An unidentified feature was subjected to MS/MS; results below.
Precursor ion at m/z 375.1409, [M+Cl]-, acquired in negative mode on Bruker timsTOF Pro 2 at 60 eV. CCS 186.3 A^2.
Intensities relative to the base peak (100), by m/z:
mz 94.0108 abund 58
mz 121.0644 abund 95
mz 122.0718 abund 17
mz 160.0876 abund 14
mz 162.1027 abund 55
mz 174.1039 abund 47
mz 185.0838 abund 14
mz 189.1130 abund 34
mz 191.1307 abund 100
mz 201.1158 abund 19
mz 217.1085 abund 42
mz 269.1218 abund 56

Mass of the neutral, [M+Cl]- basis: 375.1409 - 34.9694 = 340.1715 Da
Formula: C16H22F2N4O2, +1.2 ppm, RDBE 7 (one of 43 candidates at 10 ppm).
Annotated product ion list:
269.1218 C12H15F2N4O-, loss of C4H7ClO
191.1307 C10H15N4-, loss of C6H7ClF2O2
174.1039 C10H12N3-, loss of C6H10ClF2NO2
162.1027 C9H12N3-, loss of C7H10ClF2NO2
94.0108 C2H2F2NO-, loss of C14H20ClN3O
We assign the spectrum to 1-[3-(5-cyclopropyl-1H-1,2,4-triazol-3-yl)piperidin-1-yl]-2,2-difluoro-2-(1-hydroxycyclobutyl)ethan-1-one, formula C16H22F2N4O2, SMILES O=C(N1CCCC(c2n[nH]c(C3CC3)n2)C1)C(F)(F)C1(O)CCC1.
